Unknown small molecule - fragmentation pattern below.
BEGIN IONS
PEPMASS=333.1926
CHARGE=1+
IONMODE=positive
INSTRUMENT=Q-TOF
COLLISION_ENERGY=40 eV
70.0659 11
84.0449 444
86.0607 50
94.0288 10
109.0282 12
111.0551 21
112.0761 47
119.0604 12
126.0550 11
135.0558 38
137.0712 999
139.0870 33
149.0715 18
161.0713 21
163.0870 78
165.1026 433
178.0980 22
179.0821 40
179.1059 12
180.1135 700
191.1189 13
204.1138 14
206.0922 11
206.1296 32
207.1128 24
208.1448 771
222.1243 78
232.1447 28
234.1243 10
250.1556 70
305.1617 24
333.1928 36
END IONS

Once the [M+H]+ adduct is accounted for, M = 333.1926 - 1.0073 = 332.1853 Da.
Candidates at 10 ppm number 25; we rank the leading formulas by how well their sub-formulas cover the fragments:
C17H24N4O3 +1.5 ppm, 97%
C11H25N8O2P +4.6 ppm, 96%
C10H21FN10O2 +6.1 ppm, 96%
C13H20N10O +9.5 ppm, 91%
C12H25ClN8O +4.0 ppm, 90%
Formula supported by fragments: C17H24N4O3, +1.5 ppm, RDBE 8.
What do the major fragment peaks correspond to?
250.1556 C13H20N3O2+, loss of C4H5NO
222.1243 C11H16N3O2+, loss of C6H9NO
208.1448 C11H18N3O+, loss of C6H7NO2
180.1135 C9H14N3O+, loss of C8H11NO2
165.1026 C9H13N2O+, loss of C8H12N2O2
163.0870 C9H11N2O+, loss of C8H14N2O2
137.0712 C7H9N2O+, loss of C10H16N2O2
86.0607 C4H8NO+, loss of C13H17N3O2
84.0449 C4H6NO+, loss of C13H19N3O2
Suggested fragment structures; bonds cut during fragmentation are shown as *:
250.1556 *CC(=O)N1CCN(c2cccc(OCC)n2)CC1
208.1448 *N1CCN(c2cccc(OCC)n2)CC1
180.1135 *Oc1cccc(N2CCN(*)CC2)n1
137.0712 *N(*)c1cccc(OCC)n1
The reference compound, CCOc1cccc(N2CCN(C(=O)CC3CCC(=O)N3)CC2)n1, has the formula C17H24N4O3.
